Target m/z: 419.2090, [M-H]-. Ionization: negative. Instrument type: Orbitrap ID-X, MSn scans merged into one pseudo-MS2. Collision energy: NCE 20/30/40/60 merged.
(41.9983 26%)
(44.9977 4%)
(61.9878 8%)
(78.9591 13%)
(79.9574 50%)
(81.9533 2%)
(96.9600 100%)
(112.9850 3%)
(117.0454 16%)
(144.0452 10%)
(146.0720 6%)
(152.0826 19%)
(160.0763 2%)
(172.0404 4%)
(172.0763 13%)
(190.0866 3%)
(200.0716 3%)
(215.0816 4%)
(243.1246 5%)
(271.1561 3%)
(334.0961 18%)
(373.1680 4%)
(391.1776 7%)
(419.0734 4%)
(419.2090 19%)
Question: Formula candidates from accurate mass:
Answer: C24H28N4O3 (+0.3 ppm), C18H29N8O2P (+2.8 ppm), C16H32F4N4O2S (-4.6 ppm); 52 CHNOPSFCl formulas within 5 ppm
Question: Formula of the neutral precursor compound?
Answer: C24H28N4O3
Question: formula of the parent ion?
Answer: C24H27N4O3-
Question: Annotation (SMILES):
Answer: CCOc1ccccc1C(=O)N1CCCC1C(=O)NCc1nc2ccccc2n1CC
